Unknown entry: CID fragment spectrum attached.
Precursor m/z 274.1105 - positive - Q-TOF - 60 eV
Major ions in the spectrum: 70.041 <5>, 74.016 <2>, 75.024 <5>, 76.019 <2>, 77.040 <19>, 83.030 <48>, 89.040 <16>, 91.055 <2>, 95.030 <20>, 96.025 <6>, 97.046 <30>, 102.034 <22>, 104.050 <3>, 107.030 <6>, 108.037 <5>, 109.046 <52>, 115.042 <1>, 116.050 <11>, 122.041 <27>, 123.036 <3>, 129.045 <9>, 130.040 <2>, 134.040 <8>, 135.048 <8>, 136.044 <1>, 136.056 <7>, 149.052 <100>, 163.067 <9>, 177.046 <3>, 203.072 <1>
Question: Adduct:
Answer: [M+H]+
Question: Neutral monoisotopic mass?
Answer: 273.1026
Question: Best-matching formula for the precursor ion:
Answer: C13H13FN5O+
Question: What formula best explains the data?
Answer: C13H12FN5O
Question: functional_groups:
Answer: benzene ring, aryl fluoride
Question: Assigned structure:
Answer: Cc1ccc(-c2noc(CCn3cncn3)n2)c(F)c1
